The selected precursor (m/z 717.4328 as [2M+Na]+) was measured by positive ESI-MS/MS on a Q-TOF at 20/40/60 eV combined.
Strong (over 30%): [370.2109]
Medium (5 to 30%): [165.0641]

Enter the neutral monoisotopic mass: 347.2209
Give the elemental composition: C19H29N3O3
Assign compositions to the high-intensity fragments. 370.2109 C19H29N3NaO3+; 165.0641 C6H10N2NaO2+
Substructures: amide, urea, benzene ring, piperidine
SMILES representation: Cc1ccc(C)c(OC2CCN(C(=O)NC(C)C(=O)N(C)C)CC2)c1
